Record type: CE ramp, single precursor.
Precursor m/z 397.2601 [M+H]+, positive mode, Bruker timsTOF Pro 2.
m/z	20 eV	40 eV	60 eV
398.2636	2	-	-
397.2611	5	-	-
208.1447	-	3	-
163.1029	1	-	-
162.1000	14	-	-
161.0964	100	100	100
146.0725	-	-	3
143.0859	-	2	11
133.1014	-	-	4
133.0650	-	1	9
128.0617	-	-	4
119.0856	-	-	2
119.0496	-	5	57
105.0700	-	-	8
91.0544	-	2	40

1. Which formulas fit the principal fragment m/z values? 161.0964 C11H13O+; 143.0859 C11H11+; 119.0496 C8H7O+; 91.0544 C7H7+
2. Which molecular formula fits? C23H32N4O2
3. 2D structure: C1(CNCc2ccc3c(c2)CC(C)(C)O3)CC(=O)N(C)C1c1c(C)nn(C)c1C
